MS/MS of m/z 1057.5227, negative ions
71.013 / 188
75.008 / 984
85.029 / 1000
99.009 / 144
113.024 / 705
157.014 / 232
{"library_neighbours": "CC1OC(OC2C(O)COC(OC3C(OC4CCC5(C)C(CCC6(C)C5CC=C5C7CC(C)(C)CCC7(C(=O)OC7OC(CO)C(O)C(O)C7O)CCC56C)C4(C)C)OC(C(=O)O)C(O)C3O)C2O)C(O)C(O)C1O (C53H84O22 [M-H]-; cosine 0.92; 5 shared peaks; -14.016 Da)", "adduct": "[M-H]-", "formula": "C52H82O22", "fragments": "113.024 C5H5O3-; 85.029 C4H5O2-; 75.008 C2H3O3-", "class": "Terpene glycosides", "smiles": "CC1OC(OC2C(OC(=O)C34CCC(C)(C)CC3C3=CCC5C6(C)CCC(OC7OC(C(=O)O)C(O)C(O)C7O)C(C)(C)C6CCC5(C)C3(C)CC4O)OC(CO)C2O)C(O)C(O)C1OC1OCC(O)C(O)C1O", "instrument": "Orbitrap ID-X", "collision_energy": "stepped or merged NCE 20/45/60"}
